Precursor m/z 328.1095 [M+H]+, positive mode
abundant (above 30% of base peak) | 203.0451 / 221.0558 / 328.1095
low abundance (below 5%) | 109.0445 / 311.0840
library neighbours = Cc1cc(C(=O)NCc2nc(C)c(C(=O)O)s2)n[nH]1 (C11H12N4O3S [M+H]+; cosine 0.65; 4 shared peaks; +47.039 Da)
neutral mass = 327.1019
candidate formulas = C17H14FN3O3 (+0.9 ppm), C14H18ClF4NO (+2.8 ppm), C20H13N3O2 (+4.4 ppm), C12H23ClFN3S2 (+5.0 ppm); 31 CHNOPSFCl formulas within 5 ppm
formula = C17H14FN3O3
smiles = Cc1cccn2c(=O)c(C(=O)NCc3ccc(F)cc3)c(O)nc12
instrument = Orbitrap ID-X
collision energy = NCE 20
